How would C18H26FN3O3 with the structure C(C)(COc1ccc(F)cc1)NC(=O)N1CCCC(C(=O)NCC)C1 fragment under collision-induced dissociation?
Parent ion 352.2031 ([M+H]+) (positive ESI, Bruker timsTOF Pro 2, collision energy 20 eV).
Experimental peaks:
abundant, >30%: m/z 157.1343, 183.1136, 352.2035
less abundant, 5-30%: m/z 155.1186, 195.1137, 307.1458
low abundance, <5%: m/z 84.0809, 112.0758
